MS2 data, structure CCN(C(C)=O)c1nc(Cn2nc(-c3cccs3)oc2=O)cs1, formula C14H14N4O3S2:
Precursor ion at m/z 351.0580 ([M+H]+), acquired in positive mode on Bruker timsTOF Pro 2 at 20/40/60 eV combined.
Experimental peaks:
86.007 (14, C3H4NS+), 128.022 (21), 141.049 (62, C6H9N2S+), 156.060 (46), 167.052 (14), 183.060 (30, C8H11N2OS+), 192.990 (11), 210.016 (21), 265.058 (70, C11H13N4S2+), 307.069 (12, C13H15N4OS2+), 309.048 (100, C12H13N4O2S2+), 351.059 (85, C14H15N4O3S2+)
CCS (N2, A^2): 177.7
